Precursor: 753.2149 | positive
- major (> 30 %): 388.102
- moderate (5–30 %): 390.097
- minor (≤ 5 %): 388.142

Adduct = [2M+Na]+
Formula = C15H19ClF3N3O2
Precursor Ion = C30H38Cl2F6N6NaO4+
Instrument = Bruker timsTOF Pro 2
Collision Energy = 20/40/60 eV combined
Ccs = 243.4
